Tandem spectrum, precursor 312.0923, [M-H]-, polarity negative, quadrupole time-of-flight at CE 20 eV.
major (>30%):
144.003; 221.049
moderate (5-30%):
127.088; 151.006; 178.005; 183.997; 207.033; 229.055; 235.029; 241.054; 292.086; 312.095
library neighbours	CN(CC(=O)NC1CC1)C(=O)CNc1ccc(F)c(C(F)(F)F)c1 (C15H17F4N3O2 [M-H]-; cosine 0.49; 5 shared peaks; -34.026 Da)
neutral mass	313.0993
candidate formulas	C14H17ClFN3O2 (+0.8 ppm), C15H21ClNO2P (-0.9 ppm), C11H23NO5S2 (-7.0 ppm); 44 CHNOPSFCl formulas within 10 ppm
formula	C14H17ClFN3O2
precursor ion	C14H16ClFN3O2-
smiles	CN(CC(=O)NC1CC1)C(=O)CNc1ccc(Cl)cc1F
